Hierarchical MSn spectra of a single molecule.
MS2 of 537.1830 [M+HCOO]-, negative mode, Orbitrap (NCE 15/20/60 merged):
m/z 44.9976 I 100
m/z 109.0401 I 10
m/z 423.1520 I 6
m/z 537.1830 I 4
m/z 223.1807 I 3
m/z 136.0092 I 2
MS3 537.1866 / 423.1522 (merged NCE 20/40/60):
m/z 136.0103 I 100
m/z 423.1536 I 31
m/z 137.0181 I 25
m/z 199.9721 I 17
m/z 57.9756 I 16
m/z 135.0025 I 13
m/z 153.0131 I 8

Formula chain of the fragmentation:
C24H33N4O6S2-, minus C5H6O3 gives C19H27N4O3S2-
Question: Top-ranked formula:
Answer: C23H32N4O4S2
Question: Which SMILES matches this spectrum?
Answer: Cc1sc(-c2noc(C3CC3)n2)cc1S(=O)(=O)N1CCC(C(=O)NC2CCC(C)CC2)CC1
